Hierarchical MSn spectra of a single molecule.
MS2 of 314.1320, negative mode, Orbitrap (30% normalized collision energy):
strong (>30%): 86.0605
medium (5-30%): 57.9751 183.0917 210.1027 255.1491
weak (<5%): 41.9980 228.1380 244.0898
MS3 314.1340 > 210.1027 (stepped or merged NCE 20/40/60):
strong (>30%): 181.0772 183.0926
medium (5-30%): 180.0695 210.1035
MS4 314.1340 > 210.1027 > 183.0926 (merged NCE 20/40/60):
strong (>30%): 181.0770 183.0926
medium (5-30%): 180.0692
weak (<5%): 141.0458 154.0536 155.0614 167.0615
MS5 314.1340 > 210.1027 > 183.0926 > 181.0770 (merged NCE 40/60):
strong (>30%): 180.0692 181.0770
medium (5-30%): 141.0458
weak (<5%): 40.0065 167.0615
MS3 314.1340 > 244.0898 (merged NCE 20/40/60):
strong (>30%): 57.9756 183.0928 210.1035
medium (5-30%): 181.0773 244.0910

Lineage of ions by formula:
C17H20N3OS- -(C4H6O)-> C13H14N3S-
ADDUCT: [M-H]-
FORMULA: C17H21N3OS
SMILES: N(C(=O)CCC)C(=S)Nc1ccc(C2(C#N)CCCC2)cc1
